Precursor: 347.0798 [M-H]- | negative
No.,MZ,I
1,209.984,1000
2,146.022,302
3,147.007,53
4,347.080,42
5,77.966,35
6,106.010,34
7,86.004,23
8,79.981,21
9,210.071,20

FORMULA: C13H15F3N4O2S
FRAGMENTS: 209.984 C6H3F3NO2S-, 77.966 NO2S-
RDBE: 7
SMILES: Cc1nnc(C(NS(=O)(=O)c2cc(F)c(F)c(F)c2)C(C)C)[nH]1
INSTRUMENT: Bruker timsTOF Pro 2
COLLISION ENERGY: 20/40/60 eV combined
CCS: 170.8
